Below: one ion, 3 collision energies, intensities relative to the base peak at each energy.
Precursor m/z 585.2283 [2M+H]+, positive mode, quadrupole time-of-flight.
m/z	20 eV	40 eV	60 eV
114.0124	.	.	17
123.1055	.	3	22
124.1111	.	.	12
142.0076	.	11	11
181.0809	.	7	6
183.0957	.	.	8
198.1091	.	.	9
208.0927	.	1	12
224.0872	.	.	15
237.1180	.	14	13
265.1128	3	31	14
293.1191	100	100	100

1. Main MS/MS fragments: 293.1191 C12H17N6OS+; 142.0076 C4H4N3OS+; 114.0124 C3H4N3S+
2. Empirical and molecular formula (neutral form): C12H16N6OS
3. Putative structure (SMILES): O=C(Nc1nnc(CC2CCCCC2)s1)c1c[nH]nn1
